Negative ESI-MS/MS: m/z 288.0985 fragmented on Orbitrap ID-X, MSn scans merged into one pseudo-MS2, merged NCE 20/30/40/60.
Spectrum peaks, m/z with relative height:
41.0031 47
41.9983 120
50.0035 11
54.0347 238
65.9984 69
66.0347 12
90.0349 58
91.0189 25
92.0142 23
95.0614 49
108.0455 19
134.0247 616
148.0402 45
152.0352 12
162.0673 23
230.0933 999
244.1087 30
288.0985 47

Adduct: [M-H]-
Formula: C14H15N3O4
Precursor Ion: C14H14N3O4-
Smiles: Cc1cc(C(=O)Nc2cccc(OCC(=O)O)c2)n(C)n1
